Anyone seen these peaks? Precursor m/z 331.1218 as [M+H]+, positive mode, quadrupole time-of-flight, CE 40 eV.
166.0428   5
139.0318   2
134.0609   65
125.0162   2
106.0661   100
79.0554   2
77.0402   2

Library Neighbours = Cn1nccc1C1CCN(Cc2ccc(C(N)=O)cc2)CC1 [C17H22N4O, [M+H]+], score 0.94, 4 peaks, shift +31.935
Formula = C18H19ClN2O2
Smiles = NC(=O)c1ccc(CN2CCOC(c3ccccc3Cl)C2)cc1
